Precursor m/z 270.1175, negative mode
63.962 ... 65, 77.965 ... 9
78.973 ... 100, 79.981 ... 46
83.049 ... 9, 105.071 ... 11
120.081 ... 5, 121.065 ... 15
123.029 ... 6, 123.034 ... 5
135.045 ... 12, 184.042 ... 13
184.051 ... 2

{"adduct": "[M-H]-", "candidate_formulas": "C13H21NO3S (+2.1 ppm), C9H20F2N3O2P (-5.0 ppm), C14H14FN5 (+5.4 ppm), C11H18FN5S (-7.1 ppm); 15 CHNOPSFCl formulas within 10 ppm", "formula": "C13H21NO3S", "fragments": "123.034 C3H9NO2S-, 123.029 C7H7S-, 105.071 C8H9-, 83.049 C5H7O-, 79.981 H2NO2S-, 78.973 HNO2S-, 77.965 NO2S-, 63.962 O2S-", "smiles": "OCCC(CC)NS(=O)(=O)c1cc(C)ccc1C", "instrument": "Bruker timsTOF Pro 2", "collision_energy": "60 eV", "ccs": "160.8"}
